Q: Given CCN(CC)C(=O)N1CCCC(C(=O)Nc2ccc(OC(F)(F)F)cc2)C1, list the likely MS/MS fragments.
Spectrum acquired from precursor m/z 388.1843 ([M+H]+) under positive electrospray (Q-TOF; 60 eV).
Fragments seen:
67.0546,6; 69.0700,4; 72.0446,100; 74.0969,8; 82.0655,5; 84.0811,71; 86.0963,3; 94.0660,4; 100.0763,72; 110.0606,3; 112.0765,30; 149.0216,3; 176.0322,53; 190.0484,12; 204.0287,3; 212.0317,4; 216.0278,4; 230.0429,3
CCS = 193.9
